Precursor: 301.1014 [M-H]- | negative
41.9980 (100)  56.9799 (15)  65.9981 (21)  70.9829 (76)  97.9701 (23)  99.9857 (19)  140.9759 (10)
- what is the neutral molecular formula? C16H18N2O2S
- Any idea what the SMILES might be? Cc1cccc(C2CCCN2C(=O)c2csc(=O)[nH]2)c1C
- Instrument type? Orbitrap ID-X
- Collision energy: NCE 60
